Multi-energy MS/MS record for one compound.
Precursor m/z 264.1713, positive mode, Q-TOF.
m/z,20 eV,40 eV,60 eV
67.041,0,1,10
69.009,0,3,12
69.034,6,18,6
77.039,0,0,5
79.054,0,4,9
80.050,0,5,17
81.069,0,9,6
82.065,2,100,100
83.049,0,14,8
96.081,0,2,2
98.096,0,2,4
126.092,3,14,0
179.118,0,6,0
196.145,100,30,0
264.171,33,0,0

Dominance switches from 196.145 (C10H18N3O+) to 82.065 (C5H8N+) across the collision energy range.
Adduct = [M+H]+
Fragments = 196.145 C10H18N3O+, 126.092 C7H12NO+, 83.049 C5H7O+, 82.065 C5H8N+, 80.050 C5H6N+, 69.034 C4H5O+, 69.009 C2HN2O+
Formula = C14H21N3O2
Smiles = CCc1noc(CC2CCN(C(=O)C3CC3)CC2)n1
